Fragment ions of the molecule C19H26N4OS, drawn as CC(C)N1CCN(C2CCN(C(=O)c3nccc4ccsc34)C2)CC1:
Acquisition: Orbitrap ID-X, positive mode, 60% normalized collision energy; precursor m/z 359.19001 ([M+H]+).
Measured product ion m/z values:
**>30%** 152.01636
**5-30%** 70.06492, 97.07584, 98.09621, 134.00586, 141.13852, 180.01147, 205.04317
**<5%** 56.04931, 87.09149, 111.09148, 231.05898
